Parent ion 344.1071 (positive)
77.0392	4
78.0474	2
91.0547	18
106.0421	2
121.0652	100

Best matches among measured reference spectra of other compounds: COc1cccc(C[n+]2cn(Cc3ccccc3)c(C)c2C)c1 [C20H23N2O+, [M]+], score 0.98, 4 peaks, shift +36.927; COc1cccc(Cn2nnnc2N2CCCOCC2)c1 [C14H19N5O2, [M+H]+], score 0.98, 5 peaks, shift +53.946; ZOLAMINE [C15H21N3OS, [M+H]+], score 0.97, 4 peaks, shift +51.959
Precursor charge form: [M+H]+
Which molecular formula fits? C17H17N3O3S
Note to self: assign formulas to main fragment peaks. 121.0652 C8H9O+, 91.0547 C7H7+, 77.0392 C6H5+
Which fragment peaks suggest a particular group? 91.0547 = benzyl/tropylium, 77.0392 = phenyl
Deduced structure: C(Nc1ncnc2ccc(S(C)(=O)=O)cc12)c1cccc(OC)c1
MS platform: Bruker timsTOF Pro 2
CE: 40 eV
CCS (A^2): 184.7
